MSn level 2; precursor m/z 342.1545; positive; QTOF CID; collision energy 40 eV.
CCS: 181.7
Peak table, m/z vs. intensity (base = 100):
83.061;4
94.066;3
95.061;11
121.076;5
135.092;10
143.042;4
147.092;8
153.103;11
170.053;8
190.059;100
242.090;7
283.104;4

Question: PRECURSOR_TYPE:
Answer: [M+H]+
Question: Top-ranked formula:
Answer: C15H18F3N5O
Question: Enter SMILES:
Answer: Cc1cc(C(F)(F)F)nc(N2CC(CO)C(c3cnn(C)c3)C2)n1
Question: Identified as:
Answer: [(3S,4R)-4-(1-methyl-1H-pyrazol-4-yl)-1-[4-methyl-6-(trifluoromethyl)pyrimidin-2-yl]pyrrolidin-3-yl]methanol
